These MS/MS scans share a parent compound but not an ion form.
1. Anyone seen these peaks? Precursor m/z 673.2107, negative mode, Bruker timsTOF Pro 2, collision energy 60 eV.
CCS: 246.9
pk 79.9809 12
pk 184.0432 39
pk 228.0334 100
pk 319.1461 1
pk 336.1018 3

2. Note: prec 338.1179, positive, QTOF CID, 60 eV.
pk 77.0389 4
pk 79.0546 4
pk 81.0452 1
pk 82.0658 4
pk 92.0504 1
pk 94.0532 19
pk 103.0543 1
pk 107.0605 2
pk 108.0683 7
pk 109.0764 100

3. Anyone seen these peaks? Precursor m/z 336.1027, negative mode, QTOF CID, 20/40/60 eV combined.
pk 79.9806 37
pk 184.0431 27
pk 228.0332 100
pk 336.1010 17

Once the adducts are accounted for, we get 337.1090 from 673.2107 as [2M-H]-; 337.1106 from 338.1179 as [M+H]+; 337.1100 from 336.1027 as [M-H]-.
1. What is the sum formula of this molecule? C15H19N3O4S
2. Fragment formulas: from the [M+H]+ precursor, 109.0764 C6H9N2+, 108.0683 C6H8N2+, 94.0532 C5H6N2+, 77.0389 C6H5+
3. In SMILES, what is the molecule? C(C)c1cc(CNS(=O)(=O)c2cc(C(=O)O)cc(C)c2C)[nH]n1
